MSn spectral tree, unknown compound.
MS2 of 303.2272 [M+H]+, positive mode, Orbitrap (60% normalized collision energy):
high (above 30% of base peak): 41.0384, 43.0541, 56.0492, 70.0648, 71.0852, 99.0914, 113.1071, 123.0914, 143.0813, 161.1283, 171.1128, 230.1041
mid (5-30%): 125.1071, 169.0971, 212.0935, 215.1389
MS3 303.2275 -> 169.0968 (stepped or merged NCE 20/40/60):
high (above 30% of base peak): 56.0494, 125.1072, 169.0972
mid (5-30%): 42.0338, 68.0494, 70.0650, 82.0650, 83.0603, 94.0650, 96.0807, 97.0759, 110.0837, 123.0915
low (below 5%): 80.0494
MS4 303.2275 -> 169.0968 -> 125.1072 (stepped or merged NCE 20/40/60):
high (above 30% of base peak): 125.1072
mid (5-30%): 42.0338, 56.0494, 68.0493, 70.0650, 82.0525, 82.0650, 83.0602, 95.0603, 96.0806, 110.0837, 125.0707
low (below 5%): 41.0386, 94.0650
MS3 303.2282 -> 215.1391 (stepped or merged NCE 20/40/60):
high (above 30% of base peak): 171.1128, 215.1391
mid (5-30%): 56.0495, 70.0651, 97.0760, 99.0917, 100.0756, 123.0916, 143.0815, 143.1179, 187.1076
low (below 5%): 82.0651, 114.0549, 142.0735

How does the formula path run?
C15H31N2O4+ -(C7H18O2)-> C8H13N2O2+ -(CO2)-> C7H13N2+
C15H31N2O4+ -(C5H12O)-> C10H19N2O3+
Identify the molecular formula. C15H30N2O4
Propose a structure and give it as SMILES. CCOC(=O)N1CCN(CC(O)COC(C)(C)CC)CC1
